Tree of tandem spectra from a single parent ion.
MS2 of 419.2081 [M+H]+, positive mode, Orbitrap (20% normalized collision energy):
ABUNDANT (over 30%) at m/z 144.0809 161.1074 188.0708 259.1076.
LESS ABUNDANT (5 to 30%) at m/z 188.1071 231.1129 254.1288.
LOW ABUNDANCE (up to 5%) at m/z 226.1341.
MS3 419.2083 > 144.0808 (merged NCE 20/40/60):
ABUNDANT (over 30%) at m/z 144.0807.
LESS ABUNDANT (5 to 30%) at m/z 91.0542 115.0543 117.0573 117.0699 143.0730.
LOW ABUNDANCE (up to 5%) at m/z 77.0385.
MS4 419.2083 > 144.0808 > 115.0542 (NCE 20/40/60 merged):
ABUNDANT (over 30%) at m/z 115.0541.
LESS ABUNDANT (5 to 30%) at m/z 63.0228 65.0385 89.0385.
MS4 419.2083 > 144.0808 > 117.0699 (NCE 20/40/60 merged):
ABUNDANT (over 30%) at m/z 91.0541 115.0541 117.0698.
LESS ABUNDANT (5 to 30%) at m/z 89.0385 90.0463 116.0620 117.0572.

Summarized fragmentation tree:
C24H27N4O3+ -(C14H17N3O3)-> C10H10N+ -(CH3N)-> C9H7+
C24H27N4O3+ -(C14H17N3O3)-> C10H10N+ -(CHN)-> C9H9+
Which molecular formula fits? C24H26N4O3
Please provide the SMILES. c12ccccc1[nH]cc2CCNC(=O)C(C)NC(=O)c1cc2cc(OC)ccc2n1C
